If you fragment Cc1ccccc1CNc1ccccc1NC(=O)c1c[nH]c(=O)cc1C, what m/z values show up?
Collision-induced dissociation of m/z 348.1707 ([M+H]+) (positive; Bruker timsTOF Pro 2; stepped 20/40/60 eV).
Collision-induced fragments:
m/z=77.0389, I=85
m/z=79.0546, I=81
m/z=103.0550, I=61
m/z=105.0707, I=999
m/z=136.0402, I=326
m/z=213.1391, I=52
m/z=348.1707, I=78
